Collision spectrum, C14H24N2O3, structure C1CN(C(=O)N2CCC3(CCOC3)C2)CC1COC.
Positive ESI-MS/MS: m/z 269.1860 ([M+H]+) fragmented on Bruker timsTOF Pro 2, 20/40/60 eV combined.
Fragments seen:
269.187 / 1000
154.087 / 521
142.087 / 304
111.081 / 139
126.056 / 91
93.070 / 82
81.070 / 75
77.039 / 57
91.055 / 49
126.092 / 47
124.076 / 42
79.054 / 42
237.160 / 36
82.065 / 35
83.086 / 31
109.065 / 22
Collision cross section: 163.2
